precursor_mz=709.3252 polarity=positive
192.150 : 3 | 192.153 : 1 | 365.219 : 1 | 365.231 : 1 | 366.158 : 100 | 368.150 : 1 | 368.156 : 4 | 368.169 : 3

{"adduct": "[2M+Na]+", "formula": "C14H25N5O3S", "smiles": "CC(C)c1nn(C)cc1NC(=O)NC1CCN(S(C)(=O)=O)CC1", "instrument": "Bruker timsTOF Pro 2", "collision_energy": "40 eV", "ccs": "264.8"}
